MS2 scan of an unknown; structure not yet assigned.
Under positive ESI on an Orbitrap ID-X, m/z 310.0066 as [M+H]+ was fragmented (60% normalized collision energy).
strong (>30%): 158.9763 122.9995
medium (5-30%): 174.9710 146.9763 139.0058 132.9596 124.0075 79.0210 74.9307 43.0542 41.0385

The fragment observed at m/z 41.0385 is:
C3H5+
Fragment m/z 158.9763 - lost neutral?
C4H9NO3S
Formula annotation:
C11H13Cl2NO3S
Sum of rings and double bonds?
5
List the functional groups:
amide, sulfonamide, benzene ring, aryl chloride
What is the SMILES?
Cc1ccc(Cl)c(S(=O)(=O)NC(=O)C(C)C)c1Cl
